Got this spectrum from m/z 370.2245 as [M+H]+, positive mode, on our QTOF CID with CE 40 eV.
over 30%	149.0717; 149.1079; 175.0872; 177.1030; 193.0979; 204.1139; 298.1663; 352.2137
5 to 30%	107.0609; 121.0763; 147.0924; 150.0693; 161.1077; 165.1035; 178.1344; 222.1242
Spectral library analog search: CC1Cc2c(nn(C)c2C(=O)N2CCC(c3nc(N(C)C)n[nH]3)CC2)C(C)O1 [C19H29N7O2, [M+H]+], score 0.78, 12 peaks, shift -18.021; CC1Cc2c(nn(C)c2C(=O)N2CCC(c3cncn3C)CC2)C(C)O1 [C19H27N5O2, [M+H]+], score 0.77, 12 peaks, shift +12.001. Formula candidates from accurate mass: C20H27N5O2 (+2.0 ppm), C13H32FN7S2 (+7.5 ppm), C18H26F3N5 (+8.6 ppm); 34 CHNOPSFCl formulas within 10 ppm. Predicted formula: C20H27N5O2. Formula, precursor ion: C20H28N5O2+. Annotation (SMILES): CC1Cc2c(nn(C)c2C(=O)N2CCc3c(ncn3C3CCC3)C2)C(C)O1.
